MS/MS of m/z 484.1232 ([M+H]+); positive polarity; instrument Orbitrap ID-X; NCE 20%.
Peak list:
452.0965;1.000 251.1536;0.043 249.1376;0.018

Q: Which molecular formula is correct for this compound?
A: C24H26BrN3O3
Q: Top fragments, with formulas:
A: 452.0965 C23H23BrN3O2+; 251.1536 C17H19N2+
Q: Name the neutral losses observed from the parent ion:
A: CH4O (methanol) to 452.0965
Q: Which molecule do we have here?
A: nicergoline
Q: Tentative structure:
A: COC12CC(COC(=O)c3cncc(Br)c3)CN(C)C1Cc1cn(C)c3cccc2c13
